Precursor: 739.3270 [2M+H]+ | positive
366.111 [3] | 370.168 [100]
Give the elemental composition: C19H20FN5O2
RDBE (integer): 12
MS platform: Bruker timsTOF Pro 2
Which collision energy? 20/40/60 eV combined
Collision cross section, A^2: 266.2
